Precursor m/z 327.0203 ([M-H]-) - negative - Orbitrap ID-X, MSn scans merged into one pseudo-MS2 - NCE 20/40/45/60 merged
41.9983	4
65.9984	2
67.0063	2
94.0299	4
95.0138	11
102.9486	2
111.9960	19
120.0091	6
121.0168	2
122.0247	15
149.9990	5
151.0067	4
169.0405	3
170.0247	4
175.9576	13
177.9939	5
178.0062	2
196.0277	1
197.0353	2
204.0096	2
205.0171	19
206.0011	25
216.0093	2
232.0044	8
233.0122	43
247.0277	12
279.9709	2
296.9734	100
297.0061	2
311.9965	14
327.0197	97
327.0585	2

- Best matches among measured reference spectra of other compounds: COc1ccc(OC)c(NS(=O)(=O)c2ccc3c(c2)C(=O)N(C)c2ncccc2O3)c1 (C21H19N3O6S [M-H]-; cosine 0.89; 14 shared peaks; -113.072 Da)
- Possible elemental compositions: C9H17ClF3O3PS (-0.3 ppm), C13H13ClN2O4S (-2.7 ppm), C7H16F3N2O3PS2 (-5.0 ppm); 61 CHNOPSFCl formulas within 5 ppm
- Anyone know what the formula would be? C13H13ClN2O4S
- Ion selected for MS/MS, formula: C13H12ClN2O4S-
- Label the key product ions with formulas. 311.9965 C12H9ClN2O4S-, 296.9734 C11H6ClN2O4S-, 111.9960 C5H3ClN-
- Structure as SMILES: COc1ccc(OC)c(NS(=O)(=O)c2ccc(Cl)nc2)c1
